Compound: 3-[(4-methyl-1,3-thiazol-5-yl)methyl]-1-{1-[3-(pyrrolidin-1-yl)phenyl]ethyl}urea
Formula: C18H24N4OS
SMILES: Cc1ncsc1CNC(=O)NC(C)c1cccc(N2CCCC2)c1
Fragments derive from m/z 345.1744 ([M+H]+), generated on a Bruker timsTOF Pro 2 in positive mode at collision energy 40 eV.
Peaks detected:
HIGH (30-100%): m/z 174.1288
MID (5-30%): m/z 132.0814 155.0282 172.1128 217.1348
LOW (0-5%): m/z 100.0221 112.0223 175.0878 189.1397 233.1531
CCS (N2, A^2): 173.4
